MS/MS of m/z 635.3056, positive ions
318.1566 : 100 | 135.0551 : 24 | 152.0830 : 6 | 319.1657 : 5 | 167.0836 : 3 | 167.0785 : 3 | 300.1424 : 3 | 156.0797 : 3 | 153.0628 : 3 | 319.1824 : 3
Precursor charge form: [2M+H]+. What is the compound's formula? C15H19N5O3. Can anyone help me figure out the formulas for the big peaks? 318.1566 C15H20N5O3+; 152.0830 C7H10N3O+; 135.0551 C7H7N2O+. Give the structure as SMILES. C1(NC(=O)c2cc3n(n2)CCC3)COCC1Oc1cnn(C)c1. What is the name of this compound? N-[(3S,4S)-4-[(1-methyl-1H-pyrazol-4-yl)oxy]oxolan-3-yl]-4H,5H,6H-pyrrolo[1,2-b]pyrazole-2-carboxamide. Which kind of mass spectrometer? Bruker timsTOF Pro 2. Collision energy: 40 eV. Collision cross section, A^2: 244.1.
